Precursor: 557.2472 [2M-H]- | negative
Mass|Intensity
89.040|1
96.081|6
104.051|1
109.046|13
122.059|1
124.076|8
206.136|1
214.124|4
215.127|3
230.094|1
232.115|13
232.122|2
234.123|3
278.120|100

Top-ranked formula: C15H18FNO3
Can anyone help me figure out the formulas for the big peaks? 278.120 C15H17FNO3-, 124.076 C7H10NO-, 109.046 C7H6F-, 96.081 C6H10N-
What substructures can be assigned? carboxylic acid; amide; benzene ring; piperidine; aryl fluoride
Annotated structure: C1CCC(C)C(C(=O)O)N1C(=O)c1cc(C)cc(F)c1
MS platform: Bruker timsTOF Pro 2
Which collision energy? 20/40/60 eV combined
CCS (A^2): 225.0
